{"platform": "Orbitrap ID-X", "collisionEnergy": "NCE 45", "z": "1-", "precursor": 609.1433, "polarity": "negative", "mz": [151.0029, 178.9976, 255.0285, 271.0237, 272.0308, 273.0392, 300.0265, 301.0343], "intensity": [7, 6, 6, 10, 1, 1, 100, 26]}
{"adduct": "[M-H]-", "formula": "C27H30O16", "smiles": "CC1OC(OCC2OC(Oc3c(-c4ccc(O)c(O)c4)oc4cc(O)cc(O)c4c3=O)C(O)C(O)C2O)C(O)C(O)C1O", "name": "RUTIN", "reported_from": "Hypericum perforatum, Styphnolobium japonicum, Vitis vinifera, Ginkgo biloba and others"}
